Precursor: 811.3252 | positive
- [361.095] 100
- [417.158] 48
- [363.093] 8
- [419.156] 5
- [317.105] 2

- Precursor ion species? [2M+Na]+
- Neutral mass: 394.1675
- What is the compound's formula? C18H26N4O4S
- Instrument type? Bruker timsTOF Pro 2
- Energy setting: 40 eV
- Collision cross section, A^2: 272.5
